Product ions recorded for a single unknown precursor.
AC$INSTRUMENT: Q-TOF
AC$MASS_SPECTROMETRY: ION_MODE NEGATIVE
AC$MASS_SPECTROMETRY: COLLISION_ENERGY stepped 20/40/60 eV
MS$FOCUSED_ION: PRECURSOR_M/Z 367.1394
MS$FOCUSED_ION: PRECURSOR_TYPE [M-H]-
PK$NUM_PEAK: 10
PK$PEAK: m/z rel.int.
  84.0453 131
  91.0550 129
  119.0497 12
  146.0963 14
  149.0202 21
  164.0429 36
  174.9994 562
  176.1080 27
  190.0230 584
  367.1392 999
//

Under [M-H]-, neutral M equals 367.1394 + 1.0073 = 368.1467 Da.
Candidates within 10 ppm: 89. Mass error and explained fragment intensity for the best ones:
C12H25N4O7P +1.6 ppm, 100%
C17H19F3N4O2 +1.8 ppm, 100%
C13H21N8O3P -2.0 ppm, 100%
Tie-break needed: C17H19F3N4O2 = C12H25N4O7P on fragment coverage. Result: C17H19F3N4O2 (+1.8 ppm, RDBE 9).
Can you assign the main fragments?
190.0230 C6H3F3N3O-, loss of C11H15NO
164.0429 C5H5F3N3-, loss of C12H13NO2
91.0550 C7H7-, loss of C10H11F3N4O2
84.0453 C4H6NO-, loss of C13H12F3N3O
The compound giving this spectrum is 2-benzyl-N-[1-methyl-3-(trifluoromethyl)-1H-pyrazol-4-yl]morpholine-4-carboxamide, C17H19F3N4O2, SMILES Cn1cc(NC(=O)N2CCOC(Cc3ccccc3)C2)c(C(F)(F)F)n1.
